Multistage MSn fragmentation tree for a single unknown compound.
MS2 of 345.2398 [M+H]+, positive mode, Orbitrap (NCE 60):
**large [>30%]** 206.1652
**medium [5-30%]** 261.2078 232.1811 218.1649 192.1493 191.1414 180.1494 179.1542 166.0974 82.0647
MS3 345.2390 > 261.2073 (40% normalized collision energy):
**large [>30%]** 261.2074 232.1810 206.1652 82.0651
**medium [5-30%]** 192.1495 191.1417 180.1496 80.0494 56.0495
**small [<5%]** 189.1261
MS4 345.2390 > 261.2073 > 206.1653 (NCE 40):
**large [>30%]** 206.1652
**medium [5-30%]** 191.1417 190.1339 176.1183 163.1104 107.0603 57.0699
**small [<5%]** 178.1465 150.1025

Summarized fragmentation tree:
C18H29N6O+ -(C3H4N2O)-> C15H25N4+ -(C3H5N)-> C12H20N3+
- Which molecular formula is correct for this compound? C18H28N6O
- SMILES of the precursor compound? CCc1cc(N2CCN(Cc3nnc(C)o3)CC2)nc(C(C)(C)C)n1
